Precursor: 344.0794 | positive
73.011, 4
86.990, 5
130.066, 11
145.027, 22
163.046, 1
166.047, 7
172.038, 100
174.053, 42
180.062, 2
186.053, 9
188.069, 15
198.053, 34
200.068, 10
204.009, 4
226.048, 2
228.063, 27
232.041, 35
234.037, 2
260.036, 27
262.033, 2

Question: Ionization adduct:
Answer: [M+H]+
Question: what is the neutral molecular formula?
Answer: C13H12F3N5OS
Question: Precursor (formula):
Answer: C13H13F3N5OS+
Question: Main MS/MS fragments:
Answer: 260.036 C11H9F3NOS+, 232.041 C10H9F3NS+, 198.053 C10H7F3N+, 174.053 C8H7F3N+, 172.038 C8H5F3N+
Question: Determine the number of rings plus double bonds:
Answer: 9
Question: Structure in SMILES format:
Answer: Cn1nnnc1SC1CCN(c2ccc(C(F)(F)F)cc2)C1=O
Question: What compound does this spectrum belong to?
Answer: 3-[(1-methyl-1H-1,2,3,4-tetrazol-5-yl)sulfanyl]-1-[4-(trifluoromethyl)phenyl]pyrrolidin-2-one
Question: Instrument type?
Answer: Bruker timsTOF Pro 2
Question: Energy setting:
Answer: 40 eV
Question: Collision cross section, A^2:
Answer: 174.9
